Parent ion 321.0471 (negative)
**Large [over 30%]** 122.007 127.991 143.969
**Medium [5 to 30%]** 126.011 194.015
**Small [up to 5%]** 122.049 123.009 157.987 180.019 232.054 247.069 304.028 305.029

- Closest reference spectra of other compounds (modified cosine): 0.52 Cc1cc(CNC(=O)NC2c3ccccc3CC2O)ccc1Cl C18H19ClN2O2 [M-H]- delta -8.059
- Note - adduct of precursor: [M-H]-
- Deduce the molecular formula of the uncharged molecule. C15H15ClN2O2S
- Top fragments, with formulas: 305.029 C15H12ClNO2S-, 143.969 C5H3ClNS-, 122.007 C6H4NS-
- Rings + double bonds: 9
- Proposed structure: COc1cccc(CNC(=O)CSc2ccc(Cl)cn2)c1
- MS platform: Bruker timsTOF Pro 2
- CE: 40 eV
- Collision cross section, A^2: 172.7
